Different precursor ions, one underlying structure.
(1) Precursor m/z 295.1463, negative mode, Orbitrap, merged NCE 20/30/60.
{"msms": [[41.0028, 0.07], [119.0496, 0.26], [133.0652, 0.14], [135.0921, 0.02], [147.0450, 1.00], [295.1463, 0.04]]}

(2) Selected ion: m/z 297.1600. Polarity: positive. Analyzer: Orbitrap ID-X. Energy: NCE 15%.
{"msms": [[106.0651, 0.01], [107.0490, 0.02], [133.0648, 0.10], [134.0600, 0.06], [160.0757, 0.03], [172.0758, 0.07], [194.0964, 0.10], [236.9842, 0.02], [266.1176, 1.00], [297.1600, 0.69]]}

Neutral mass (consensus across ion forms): 296.1536 from 295.1463 as [M-H]-; 296.1527 from 297.1600 as [M+H]+
FORMULA	C18H20N2O2
FRAGMENTS	from the [M+H]+ precursor, 266.1176 C17H16NO2+, 194.0964 C14H12N+, 172.0758 C11H10NO+, 134.0600 C8H8NO+, 133.0648 C9H9O+
SMILES	CNCc1cccc(NC(=O)C2COc3ccccc3C2)c1
